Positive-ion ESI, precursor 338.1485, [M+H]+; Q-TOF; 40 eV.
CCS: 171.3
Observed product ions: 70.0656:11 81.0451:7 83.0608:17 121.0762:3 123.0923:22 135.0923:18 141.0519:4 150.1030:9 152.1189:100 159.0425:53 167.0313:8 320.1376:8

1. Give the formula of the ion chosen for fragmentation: C17H19F3N3O+
2. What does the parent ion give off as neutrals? H2O (water) to 320.1376
3. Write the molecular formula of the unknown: C17H18F3N3O
4. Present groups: amide; benzene ring; piperidine; pyrazole; trifluoromethyl
5. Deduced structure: O=C(Cc1ccc(C(F)(F)F)cc1)N1CCCC(c2ccn[nH]2)C1
6. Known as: 1-[3-(1H-pyrazol-5-yl)piperidin-1-yl]-2-[4-(trifluoromethyl)phenyl]ethan-1-one
